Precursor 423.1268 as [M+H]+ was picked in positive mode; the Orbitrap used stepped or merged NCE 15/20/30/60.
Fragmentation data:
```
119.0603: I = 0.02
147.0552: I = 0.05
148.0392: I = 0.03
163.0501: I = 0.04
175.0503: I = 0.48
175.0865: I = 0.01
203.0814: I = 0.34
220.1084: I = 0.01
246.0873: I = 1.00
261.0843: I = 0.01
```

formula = C19H17F3N4O4
smiles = O=C(NCCCn1nc(-c2ccco2)ccc1=O)Nc1ccc(OC(F)(F)F)cc1
